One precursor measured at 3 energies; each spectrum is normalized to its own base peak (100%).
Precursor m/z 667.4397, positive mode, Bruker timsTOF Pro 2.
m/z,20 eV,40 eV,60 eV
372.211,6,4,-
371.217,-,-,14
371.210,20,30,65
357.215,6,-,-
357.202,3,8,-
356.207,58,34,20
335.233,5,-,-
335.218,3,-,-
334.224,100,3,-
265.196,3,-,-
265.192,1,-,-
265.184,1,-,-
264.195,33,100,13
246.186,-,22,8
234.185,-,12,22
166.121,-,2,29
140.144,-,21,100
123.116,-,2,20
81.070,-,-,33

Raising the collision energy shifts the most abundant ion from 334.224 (C17H28N5O2+) to 140.144 (C9H18N+).
Question: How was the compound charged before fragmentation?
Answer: [2M+H]+
Question: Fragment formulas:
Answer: 334.224 C17H28N5O2+, 234.185 C15H24NO+, 166.121 C10H16NO+, 140.144 C9H18N+, 123.116 C9H15+, 81.070 C6H9+
Question: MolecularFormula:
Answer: C17H27N5O2
Question: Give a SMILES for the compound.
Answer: O=C(CC1(n2cnnn2)CCOCC1)NC1CC1C1CCCCC1
